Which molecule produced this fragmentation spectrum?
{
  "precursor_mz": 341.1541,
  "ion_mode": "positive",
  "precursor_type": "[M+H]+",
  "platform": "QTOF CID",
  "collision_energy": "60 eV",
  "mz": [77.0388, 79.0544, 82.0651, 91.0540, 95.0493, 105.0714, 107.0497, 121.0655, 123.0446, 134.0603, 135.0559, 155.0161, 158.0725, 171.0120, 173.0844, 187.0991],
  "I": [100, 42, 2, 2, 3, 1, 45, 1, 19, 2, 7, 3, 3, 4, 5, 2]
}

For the [M+H]+ case the neutral comes to 341.1541 - 1.0073 = 340.1468 Da.
Formula: C16H24N2O4S, +3.4 ppm, RDBE 6 (one of 59 candidates at 10 ppm).
Assigned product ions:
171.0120 C7H7O3S+, loss of C9H18N2O
107.0497 C7H7O+, loss of C9H18N2O3S
79.0544 C6H7+, loss of C10H18N2O4S
77.0388 C6H5+, loss of C10H20N2O4S; phenyl
Annotated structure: (3S,4S)-4-methyl-1-[3-methyl-4-(propan-2-yloxy)benzenesulfonyl]pyrrolidine-3-carboxamide (C16H24N2O4S), Cc1cc(S(=O)(=O)N2CC(C)C(C(N)=O)C2)ccc1OC(C)C
Record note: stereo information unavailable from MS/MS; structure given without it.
